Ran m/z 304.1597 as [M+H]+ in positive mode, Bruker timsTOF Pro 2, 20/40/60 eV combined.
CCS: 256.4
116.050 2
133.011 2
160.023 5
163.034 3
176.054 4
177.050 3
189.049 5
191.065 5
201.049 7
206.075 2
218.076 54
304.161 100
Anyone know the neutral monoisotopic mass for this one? 303.1518
Composition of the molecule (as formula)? C15H21N5S
What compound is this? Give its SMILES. C1CN(Cc2nc(N)c3c4c(sc3n2)CCCC4)CCN1
Proposed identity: 5-[(piperazin-1-yl)methyl]-8-thia-4,6-diazatricyclo[7.4.0.0,2,7]trideca-1(9),2,4,6-tetraen-3-amine
